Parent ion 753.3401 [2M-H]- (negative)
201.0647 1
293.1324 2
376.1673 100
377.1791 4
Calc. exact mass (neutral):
377.1739
Chemical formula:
C22H23N3O3
Report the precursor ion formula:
C44H45N6O6-
For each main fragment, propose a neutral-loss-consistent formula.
376.1673 C22H22N3O3-
Instrument:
Bruker timsTOF Pro 2
CE:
stepped 20/40/60 eV
CCS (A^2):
268.4
